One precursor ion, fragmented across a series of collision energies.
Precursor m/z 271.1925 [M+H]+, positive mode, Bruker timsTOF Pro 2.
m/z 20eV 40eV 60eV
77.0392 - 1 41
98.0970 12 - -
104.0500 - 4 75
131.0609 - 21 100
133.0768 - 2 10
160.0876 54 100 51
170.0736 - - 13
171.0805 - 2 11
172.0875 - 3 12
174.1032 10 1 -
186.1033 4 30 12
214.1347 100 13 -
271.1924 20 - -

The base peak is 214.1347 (C13H16N3+) when the collision energy is low and 131.0609 (C8H7N2+) when it is high.
{"fragments": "214.1347 C13H16N3+, 186.1033 C11H12N3+, 174.1032 C10H12N3+, 172.0875 C10H10N3+, 171.0805 C10H9N3+, 170.0736 C10H8N3+, 160.0876 C9H10N3+, 131.0609 C8H7N2+", "formula": "C16H22N4", "smiles": "Cc1cc(N2CCC(NC3CC3)CC2)c(C#N)c(C)n1"}
